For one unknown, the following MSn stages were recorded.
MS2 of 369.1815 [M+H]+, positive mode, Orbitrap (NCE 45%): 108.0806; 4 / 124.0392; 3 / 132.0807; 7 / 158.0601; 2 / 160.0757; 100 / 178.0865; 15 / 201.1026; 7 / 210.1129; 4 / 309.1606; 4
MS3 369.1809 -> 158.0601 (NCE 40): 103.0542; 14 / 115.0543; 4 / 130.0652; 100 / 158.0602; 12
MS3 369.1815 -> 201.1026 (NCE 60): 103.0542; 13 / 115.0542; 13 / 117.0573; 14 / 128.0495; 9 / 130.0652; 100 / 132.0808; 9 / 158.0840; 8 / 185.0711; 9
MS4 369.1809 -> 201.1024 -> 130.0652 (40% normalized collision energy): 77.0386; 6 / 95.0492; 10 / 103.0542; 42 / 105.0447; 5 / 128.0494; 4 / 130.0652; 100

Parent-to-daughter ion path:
C21H25N2O4+ -(C11H17NO3)-> C10H8NO+
C21H25N2O4+ -(C9H12O3)-> C12H13N2O+ -(C3H5NO)-> C9H8N+
Formula: C21H24N2O4
Class: Organoheterocyclic compounds > Indolizidines
Name: Mitraphylline
Smiles: COC(=O)C1=COC(C)C2CN3CCC4(C(=O)Nc5ccccc54)C3CC12
